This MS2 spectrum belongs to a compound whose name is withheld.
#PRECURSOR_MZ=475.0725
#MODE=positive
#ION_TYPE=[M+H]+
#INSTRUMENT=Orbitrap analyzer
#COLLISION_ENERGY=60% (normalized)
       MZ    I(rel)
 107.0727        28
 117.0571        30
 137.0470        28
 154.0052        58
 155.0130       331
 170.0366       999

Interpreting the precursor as [M+H]+ gives M = 475.0725 - 1.0073, i.e. 474.0652 Da.
Taking C22H19ClN2O6S from the 241 candidates at 5 ppm (0.0 ppm error, RDBE 14).
Annotated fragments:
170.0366 C8H9ClNO+, loss of C14H11NO5S
154.0052 C7H5ClNO+, loss of C15H15NO5S
Matched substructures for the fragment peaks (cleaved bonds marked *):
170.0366 *CN(*)c1cc(Cl)ccc1OC
154.0052 *N(*)c1cc(Cl)ccc1OC
Everything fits COc1ccc(Cl)cc1N(CC(=O)Nc1ccc2c(c1)OCO2)S(=O)(=O)c1ccccc1, a C22H19ClN2O6S molecule.
